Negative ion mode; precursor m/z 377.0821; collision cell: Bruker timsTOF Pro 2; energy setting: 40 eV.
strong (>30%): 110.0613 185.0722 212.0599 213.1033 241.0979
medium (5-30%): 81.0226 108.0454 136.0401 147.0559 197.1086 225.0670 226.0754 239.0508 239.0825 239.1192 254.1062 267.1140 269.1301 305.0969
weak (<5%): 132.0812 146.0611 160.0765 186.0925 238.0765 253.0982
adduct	[M-H]-
neutral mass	378.0886
precursor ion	C17H17N2O6S-
fragments	267.1140 C16H15N2O2-; 241.0979 C14H13N2O2-; 239.0825 C14H11N2O2-; 213.1033 C13H13N2O-; 197.1086 C13H13N2-; 147.0559 C8H7N2O-; 110.0613 C6H8NO-; 108.0454 C6H6NO-
formula	C17H18N2O6S
rdbe	10
groups	carboxylic acid, amide, aniline nitrogen, sulfonamide, benzene ring, furan
name	5-({[4-(1,1-dioxo-1lambda6,2-thiazolidin-2-yl)phenyl]formamido}methyl)-2-methylfuran-3-carboxylic acid
smiles	O=S1(=O)CCCN1c1ccc(C(=O)NCc2cc(C(=O)O)c(C)o2)cc1
